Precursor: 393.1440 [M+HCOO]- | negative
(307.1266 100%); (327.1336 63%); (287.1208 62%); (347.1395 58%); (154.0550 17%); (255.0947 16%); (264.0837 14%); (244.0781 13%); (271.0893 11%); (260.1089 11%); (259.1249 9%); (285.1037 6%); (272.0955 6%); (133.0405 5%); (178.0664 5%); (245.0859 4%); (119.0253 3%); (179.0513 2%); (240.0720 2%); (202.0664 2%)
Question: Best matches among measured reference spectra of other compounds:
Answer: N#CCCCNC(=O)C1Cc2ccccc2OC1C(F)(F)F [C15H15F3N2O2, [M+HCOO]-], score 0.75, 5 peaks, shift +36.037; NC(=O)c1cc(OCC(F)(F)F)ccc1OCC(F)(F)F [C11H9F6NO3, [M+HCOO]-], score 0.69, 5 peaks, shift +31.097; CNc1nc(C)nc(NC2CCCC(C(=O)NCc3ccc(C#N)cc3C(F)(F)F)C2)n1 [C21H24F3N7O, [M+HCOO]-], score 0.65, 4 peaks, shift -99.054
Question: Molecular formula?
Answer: C16H20F4N2O2
Question: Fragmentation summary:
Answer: 347.1395 C16H19F4N2O2-; 307.1266 C16H17F2N2O2-; 264.0837 C14H12F2NO2-; 260.1089 C15H15FNO2-; 259.1249 C15H16FN2O-; 245.0859 C14H12FNO2-; 244.0781 C14H11FNO2-; 154.0550 C7H7FN2O-
Question: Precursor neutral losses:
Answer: CH2O2 (formic acid from the adduct) to 347.1395
Question: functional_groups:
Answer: amide, methoxy, tertiary amine, benzene ring, pyrrolidine, trifluoromethyl, aryl fluoride
Question: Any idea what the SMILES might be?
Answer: COCc1cc(CNC(=O)C2CN(C)CC2C(F)(F)F)ccc1F
Question: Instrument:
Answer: Bruker timsTOF Pro 2
Question: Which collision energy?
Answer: stepped 20/40/60 eV
Question: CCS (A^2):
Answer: 185.8
